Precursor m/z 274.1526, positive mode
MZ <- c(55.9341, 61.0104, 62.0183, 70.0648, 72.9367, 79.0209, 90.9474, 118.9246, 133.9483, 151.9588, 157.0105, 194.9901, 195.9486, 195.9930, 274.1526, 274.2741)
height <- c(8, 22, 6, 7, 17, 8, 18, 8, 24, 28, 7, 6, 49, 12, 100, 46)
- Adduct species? [M+Na]+
- State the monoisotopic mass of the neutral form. 251.1634
- Formula: C13H21N3O2
- Annotated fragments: 70.0648 C4H8N+
- Functional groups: urea
- Any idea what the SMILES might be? CC(C)NC(=O)Nc1cc(C2(C)CCCC2)on1
- Instrument: Orbitrap ID-X
- CE: stepped or merged NCE 20/30/60
